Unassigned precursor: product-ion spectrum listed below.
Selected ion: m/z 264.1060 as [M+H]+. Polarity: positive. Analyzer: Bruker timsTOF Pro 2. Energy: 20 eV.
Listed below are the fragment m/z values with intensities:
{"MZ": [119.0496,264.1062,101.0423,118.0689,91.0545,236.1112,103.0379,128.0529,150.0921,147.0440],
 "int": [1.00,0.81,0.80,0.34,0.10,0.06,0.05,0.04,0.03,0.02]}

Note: [M+H]+ assumed; M = 264.1060 - 1.0073 = 263.0987 Da.
Accurate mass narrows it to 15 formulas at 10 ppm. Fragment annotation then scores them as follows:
C14H17NO2S +2.8 ppm, 97%
C9H18ClN5S +6.0 ppm, 55%
C7H14FN7OS +8.6 ppm, 93%
The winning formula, C14H17NO2S, shows a +2.8 ppm deviation and RDBE 7.
Candidate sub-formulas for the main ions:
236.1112 C13H18NOS+, loss of carbon monoxide (CO)
150.0921 C9H12NO+, loss of C5H6OS
128.0529 C6H10NS+, loss of C8H8O2
119.0496 C8H7O+, loss of C6H11NOS
118.0689 C5H12NS+, loss of C9H6O2
101.0423 C5H9S+, loss of C9H9NO2
91.0545 C7H7+, loss of C7H11NO2S; benzyl/tropylium
Q: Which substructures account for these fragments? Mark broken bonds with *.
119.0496 *C1Cc2ccccc2O1
118.0689 *NCC1CCSC1
101.0423 *CC1CCSC1
91.0545 *Cc1ccccc1*
It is N-[(thiolan-3-yl)methyl]-2,3-dihydro-1-benzofuran-2-carboxamide, C14H17NO2S; SMILES string c1ccc2c(c1)OC(C(=O)NCC1CCSC1)C2.
Spatial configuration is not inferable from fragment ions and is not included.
